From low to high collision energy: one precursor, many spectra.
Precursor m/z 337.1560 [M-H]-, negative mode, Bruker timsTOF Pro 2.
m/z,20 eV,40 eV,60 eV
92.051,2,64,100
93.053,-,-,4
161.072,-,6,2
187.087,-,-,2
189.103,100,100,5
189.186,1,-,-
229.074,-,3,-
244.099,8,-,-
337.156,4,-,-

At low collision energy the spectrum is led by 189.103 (C11H13N2O-); at high energy, 92.051 (C6H6N-) takes over.
Which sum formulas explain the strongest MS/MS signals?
189.103 C11H13N2O-, 92.051 C6H6N-
So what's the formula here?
C20H22N2O3
What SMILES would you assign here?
COc1cccc(CC(=O)N2CCCC2C(=O)Nc2ccccc2)c1
